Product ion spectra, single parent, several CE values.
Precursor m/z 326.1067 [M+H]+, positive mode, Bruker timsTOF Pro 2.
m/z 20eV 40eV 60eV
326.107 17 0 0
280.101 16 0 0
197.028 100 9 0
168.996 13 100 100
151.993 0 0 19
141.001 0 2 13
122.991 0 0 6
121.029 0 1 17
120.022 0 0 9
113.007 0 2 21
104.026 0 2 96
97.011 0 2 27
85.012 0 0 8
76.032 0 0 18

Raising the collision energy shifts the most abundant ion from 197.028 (C9H9O3S+) to 168.996 (C7H5O3S+).
Q: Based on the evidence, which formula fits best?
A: C15H19NO5S
Q: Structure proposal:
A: CCS(=O)(=O)c1ccccc1C(=O)N1CCC(C)(C(=O)O)C1
